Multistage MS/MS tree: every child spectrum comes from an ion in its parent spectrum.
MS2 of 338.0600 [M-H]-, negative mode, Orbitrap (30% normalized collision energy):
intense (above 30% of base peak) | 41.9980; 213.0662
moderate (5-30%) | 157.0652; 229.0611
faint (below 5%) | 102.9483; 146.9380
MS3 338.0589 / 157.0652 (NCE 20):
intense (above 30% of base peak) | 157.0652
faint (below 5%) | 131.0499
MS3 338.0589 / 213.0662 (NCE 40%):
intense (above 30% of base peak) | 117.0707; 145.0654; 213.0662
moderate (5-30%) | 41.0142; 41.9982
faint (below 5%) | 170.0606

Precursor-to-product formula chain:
C17H12N3O3S-, minus C6H3N3O2S gives C11H9O-
FORMULA: C17H13N3O3S
SMILES: Cc1ccc2c(C)c(C(=O)Nc3nonc3-c3cccs3)oc2c1
